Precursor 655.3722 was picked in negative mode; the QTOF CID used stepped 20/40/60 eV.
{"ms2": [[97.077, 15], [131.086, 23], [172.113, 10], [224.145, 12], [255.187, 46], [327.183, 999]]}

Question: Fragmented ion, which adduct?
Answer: [2M-H]-
Question: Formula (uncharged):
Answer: C18H24N4O2
Question: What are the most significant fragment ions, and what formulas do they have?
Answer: 327.183 C18H23N4O2-
Question: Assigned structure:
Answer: Cc1ccccc1C1CC(C)N(CCc2cn(CC(=O)O)nn2)C1
